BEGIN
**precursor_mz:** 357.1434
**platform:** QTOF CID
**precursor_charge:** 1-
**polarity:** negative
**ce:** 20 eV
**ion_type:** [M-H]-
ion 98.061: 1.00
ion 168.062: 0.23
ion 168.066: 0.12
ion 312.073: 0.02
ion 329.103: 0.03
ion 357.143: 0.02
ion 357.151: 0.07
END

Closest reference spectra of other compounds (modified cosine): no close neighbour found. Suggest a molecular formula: C17H21F3N2O3. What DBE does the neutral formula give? 7. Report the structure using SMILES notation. Cc1cccc2c1OCCC2NC(=O)N1CCOC(C(F)(F)F)C1C.
